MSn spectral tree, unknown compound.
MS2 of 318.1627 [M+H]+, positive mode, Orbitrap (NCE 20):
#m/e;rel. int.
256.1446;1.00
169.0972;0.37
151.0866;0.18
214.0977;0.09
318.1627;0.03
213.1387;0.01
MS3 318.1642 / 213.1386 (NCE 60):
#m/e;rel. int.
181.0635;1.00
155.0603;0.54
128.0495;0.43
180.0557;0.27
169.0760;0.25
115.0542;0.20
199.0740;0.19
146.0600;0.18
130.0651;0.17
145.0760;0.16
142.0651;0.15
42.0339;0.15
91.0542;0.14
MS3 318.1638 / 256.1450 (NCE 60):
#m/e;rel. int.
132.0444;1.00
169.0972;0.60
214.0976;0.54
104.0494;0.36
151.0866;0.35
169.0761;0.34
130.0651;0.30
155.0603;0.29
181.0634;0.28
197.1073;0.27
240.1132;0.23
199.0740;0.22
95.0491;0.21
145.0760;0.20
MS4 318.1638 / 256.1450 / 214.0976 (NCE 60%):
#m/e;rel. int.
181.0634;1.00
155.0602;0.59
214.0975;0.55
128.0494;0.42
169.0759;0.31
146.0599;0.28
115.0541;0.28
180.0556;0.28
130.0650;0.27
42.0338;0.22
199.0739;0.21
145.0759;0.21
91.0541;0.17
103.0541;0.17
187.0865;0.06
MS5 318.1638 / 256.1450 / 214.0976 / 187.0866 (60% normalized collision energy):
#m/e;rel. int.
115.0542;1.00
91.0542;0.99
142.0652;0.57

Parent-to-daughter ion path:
C17H24N3OS+, minus C2H6S gives C15H18N3O+, minus C3H6 gives C12H12N3O+, minus CHN gives C11H11N2O+
formula: C17H23N3OS
smiles: CCSCc1cccc(NC(=O)c2cc(C(C)C)n(C)n2)c1
